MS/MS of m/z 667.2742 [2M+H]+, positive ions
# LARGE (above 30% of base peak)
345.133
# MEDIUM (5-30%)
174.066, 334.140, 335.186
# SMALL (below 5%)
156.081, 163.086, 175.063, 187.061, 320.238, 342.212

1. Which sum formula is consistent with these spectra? C17H15N7O
2. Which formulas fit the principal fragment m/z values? 334.140 C17H16N7O+; 174.066 C9H8N3O+
3. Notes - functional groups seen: amide, benzene ring, pyrazole
4. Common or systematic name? 1-methyl-5-(1H-pyrrol-1-yl)-N-[4-(4H-1,2,4-triazol-3-yl)phenyl]-1H-pyrazole-4-carboxamide
5. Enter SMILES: Cn1ncc(C(=O)Nc2ccc(-c3nnc[nH]3)cc2)c1-n1cccc1
6. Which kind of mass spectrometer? Bruker timsTOF Pro 2
7. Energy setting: stepped 20/40/60 eV
8. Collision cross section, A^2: 254.7
